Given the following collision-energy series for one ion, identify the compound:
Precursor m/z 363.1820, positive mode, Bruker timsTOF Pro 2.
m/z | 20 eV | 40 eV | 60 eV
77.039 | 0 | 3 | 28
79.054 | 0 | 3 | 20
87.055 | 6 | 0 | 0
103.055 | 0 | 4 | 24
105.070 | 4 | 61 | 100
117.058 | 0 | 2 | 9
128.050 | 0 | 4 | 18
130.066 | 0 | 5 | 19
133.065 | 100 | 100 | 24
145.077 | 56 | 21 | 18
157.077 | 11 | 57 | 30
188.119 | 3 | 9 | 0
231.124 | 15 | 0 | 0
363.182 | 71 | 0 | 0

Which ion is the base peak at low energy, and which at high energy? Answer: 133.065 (C9H9O+) and 105.070 (C8H9+), respectively.
adduct: [M+H]+
fragments: 231.124 C12H15N4O+, 157.077 C10H9N2+, 145.077 C9H9N2+, 133.065 C9H9O+, 130.066 C9H8N+, 128.050 C9H6N+, 105.070 C8H9+, 103.055 C8H7+
formula: C21H22N4O2
smiles: CN(Cc1cnn(-c2ccccc2)c1)C(=O)NC1CCOc2ccccc21
